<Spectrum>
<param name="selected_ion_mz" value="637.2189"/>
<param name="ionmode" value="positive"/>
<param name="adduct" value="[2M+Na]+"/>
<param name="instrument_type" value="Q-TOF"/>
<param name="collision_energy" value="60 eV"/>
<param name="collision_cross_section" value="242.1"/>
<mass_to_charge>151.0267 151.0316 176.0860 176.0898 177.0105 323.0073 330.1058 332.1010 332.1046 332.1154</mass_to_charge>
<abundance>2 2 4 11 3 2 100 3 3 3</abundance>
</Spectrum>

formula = C15H18FN3OS
smiles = C(=O)(NC(C)Cc1ccccc1F)NC(C)c1nccs1
name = 1-[1-(2-fluorophenyl)propan-2-yl]-3-[1-(1,3-thiazol-2-yl)ethyl]urea
